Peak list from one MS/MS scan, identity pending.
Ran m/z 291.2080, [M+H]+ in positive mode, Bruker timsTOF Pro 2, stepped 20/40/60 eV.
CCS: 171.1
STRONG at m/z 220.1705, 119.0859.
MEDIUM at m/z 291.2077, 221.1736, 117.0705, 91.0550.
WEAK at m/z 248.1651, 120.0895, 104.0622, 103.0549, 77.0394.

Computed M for [M+H]+: 291.2080 - 1.0073 = 290.2007
Mass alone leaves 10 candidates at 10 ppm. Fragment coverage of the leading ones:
C17H26N2O2 +4.5 ppm, 94%
C12H27ClN6 +7.4 ppm, 46%
C22H26 -9.4 ppm, 46%
Evidence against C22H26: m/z 220.1705 is matched only by C14H22NO+ from C17H26N2O2.
Scoring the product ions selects C17H26N2O2 (mass error +4.5 ppm, RDBE 6).
Fragment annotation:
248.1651 C15H22NO2+, loss of C2H5N
220.1705 C14H22NO+, loss of C3H5NO
119.0859 C9H11+, loss of C8H16N2O2
117.0705 C9H9+, loss of C8H18N2O2
91.0550 C7H7+, loss of C10H20N2O2; benzyl/tropylium
Fragment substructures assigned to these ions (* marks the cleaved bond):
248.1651 *C(=O)N(CCc1ccc(C)cc1)CC1CCCO1
220.1705 *N(CCc1ccc(C)cc1)CC1CCCO1
119.0859 *CCc1ccc(C)cc1
117.0705 *CCc1ccc(C)cc1
Confirmed: N(CCc1ccc(C)cc1)(CC1CCCO1)C(=O)C(C)N (C17H26N2O2).
Note: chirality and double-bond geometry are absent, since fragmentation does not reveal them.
